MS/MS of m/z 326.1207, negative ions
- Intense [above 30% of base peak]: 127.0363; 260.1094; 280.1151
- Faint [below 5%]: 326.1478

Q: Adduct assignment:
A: [M+HCOO]-
Q: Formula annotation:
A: C15H17F2NO2
Q: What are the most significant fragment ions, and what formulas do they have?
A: 280.1151 C15H16F2NO2-; 260.1094 C15H15FNO2-; 127.0363 C7H5F2-
Q: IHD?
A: 7
Q: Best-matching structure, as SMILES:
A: O=C(Cc1cccc(F)c1F)NC1CC12CCOCC2
Q: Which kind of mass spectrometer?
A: Bruker timsTOF Pro 2
Q: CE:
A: 20 eV
Q: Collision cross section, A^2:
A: 172.5
